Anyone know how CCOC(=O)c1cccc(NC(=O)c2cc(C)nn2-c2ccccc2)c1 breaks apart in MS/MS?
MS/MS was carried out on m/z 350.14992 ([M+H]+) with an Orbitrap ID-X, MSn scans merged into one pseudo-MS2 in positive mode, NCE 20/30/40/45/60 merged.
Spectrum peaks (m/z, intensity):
Abundant (> 30 %): [63.02283, 89.03844, 91.05412, 116.04933, 117.05716, 118.06497, 130.06504, 159.09154, 185.07087, 235.08662, 236.09439, 304.10800]
